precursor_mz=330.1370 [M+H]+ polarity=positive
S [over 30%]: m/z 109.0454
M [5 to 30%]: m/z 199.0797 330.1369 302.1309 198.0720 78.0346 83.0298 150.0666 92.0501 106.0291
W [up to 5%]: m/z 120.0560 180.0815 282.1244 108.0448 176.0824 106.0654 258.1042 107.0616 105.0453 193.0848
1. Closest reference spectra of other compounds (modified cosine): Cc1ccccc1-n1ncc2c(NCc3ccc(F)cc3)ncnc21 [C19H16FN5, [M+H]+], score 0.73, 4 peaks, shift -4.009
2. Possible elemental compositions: C17H20N3O2P (+1.2 ppm), C16H16FN5O2 (+2.8 ppm), C16H19N5OS (-4.0 ppm), C11H22F2N3O4P (-5.7 ppm), C12H22ClF2N3O3 (-6.2 ppm); 45 CHNOPSFCl formulas within 10 ppm
3. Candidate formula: C16H16FN5O2
4. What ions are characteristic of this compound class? 109.0454 = fluorobenzyl
5. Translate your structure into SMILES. OC(COCc1ccccc1F)Cn1nnnc1-c1ccccn1
6. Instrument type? Bruker timsTOF Pro 2
7. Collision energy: 20/40/60 eV combined
8. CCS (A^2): 170.8
